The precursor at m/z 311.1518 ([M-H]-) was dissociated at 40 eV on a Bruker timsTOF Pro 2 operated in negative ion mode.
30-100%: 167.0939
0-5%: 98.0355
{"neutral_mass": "312.1586", "formula": "C17H20N4O2", "fragments": "167.0939 C7H11N4O-", "rdbe": "10", "smiles": "O=C(C1Cc2ccccc2C1)N1CCCC(c2nc(=O)[nH][nH]2)C1"}
